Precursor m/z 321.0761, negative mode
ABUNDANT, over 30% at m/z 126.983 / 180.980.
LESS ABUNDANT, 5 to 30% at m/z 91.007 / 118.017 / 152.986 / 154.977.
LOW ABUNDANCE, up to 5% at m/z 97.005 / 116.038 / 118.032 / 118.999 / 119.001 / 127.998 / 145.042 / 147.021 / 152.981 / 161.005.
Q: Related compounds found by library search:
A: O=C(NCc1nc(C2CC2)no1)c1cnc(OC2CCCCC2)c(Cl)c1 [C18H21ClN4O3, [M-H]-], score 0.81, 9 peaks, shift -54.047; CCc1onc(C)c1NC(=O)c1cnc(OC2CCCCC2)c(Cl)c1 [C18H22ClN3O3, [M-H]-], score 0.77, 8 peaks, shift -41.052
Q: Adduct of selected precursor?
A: [M-H]-
Q: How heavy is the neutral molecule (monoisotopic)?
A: 322.0833
Q: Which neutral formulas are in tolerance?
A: C14H15ClN4O3 (+0.3 ppm), C23H14S (+5.4 ppm), C12H14ClF3N4O (+7.9 ppm); 83 CHNOPSFCl formulas within 10 ppm
Q: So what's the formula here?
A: C14H15ClN4O3
Q: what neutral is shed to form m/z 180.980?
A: C7H12N2O
Q: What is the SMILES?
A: Cc1noc(CNC(=O)c2cnc(OCC3CC3)c(Cl)c2)n1
Q: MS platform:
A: Bruker timsTOF Pro 2
Q: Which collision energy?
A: 60 eV
Q: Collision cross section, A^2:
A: 183.8
